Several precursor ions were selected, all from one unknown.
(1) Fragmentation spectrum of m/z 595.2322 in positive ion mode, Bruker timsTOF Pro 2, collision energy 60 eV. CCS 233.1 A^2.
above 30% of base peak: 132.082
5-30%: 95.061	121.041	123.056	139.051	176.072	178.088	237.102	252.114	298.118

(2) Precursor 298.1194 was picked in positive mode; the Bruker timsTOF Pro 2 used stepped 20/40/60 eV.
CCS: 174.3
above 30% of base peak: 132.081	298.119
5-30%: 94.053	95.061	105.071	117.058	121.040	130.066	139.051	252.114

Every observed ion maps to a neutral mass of 297.1125 from 595.2322 as [2M+H]+; 297.1121 from 298.1194 as [M+H]+.
formula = C16H15N3O3
fragments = from the [M+H]+ precursor, 252.114 C15H14N3O+, 132.081 C9H10N+, 130.066 C9H8N+, 121.040 C6H5N2O+, 94.053 C5H6N2+
smiles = O=C(O)C1c2ccccc2CCN1C(=O)Cc1cncnc1
name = 2-[2-(pyrimidin-5-yl)acetyl]-1,2,3,4-tetrahydroisoquinoline-1-carboxylic acid
